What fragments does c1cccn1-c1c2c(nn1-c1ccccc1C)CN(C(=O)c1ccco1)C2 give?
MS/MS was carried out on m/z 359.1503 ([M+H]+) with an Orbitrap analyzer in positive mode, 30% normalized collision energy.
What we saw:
strong (>30%): 95.0126 [C5H3O2+] 236.1183 [C15H14N3+] 248.1183 [C16H14N3+] 359.1500 [C21H19N4O2+]
medium (5-30%): 209.1075 221.1073 [C15H13N2+] 292.1084 [C17H14N3O2+]
weak (<5%): 131.0601 169.0761 [C11H9N2+] 183.0917 [C12H11N2+] 219.0919 [C15H11N2+] 233.0949 235.1107 247.1111 266.1289 [C16H16N3O+] 274.0976 [C17H12N3O+] 291.1241 [C17H15N4O+] 316.1445
